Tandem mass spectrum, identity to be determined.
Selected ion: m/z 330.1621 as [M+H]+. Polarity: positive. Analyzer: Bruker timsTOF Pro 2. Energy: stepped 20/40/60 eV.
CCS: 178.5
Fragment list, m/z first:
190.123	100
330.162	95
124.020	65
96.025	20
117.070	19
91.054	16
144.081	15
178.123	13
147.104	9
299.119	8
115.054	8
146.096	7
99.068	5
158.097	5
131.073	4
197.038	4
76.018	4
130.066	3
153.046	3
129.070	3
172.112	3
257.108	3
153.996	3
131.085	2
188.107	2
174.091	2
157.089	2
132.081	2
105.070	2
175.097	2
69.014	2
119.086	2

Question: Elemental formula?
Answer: C18H20FN3O2
Question: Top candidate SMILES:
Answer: CN1CCOC(CNC(=O)c2ccncc2F)C1c1ccccc1
